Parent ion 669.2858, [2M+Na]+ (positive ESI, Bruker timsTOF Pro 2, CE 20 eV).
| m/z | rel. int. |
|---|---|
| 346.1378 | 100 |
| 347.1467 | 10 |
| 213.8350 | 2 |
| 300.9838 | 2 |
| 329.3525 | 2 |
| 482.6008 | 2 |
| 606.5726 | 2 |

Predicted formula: C15H21N3O5. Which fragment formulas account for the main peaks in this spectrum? 346.1378 C15H21N3NaO5+. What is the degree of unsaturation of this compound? 7. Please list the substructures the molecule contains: carboxylic acid, amide, morpholine, pyrimidine. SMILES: Cc1nc(C(C)(C)C)[nH]c(=O)c1C(=O)N1CCOC(C(=O)O)C1.
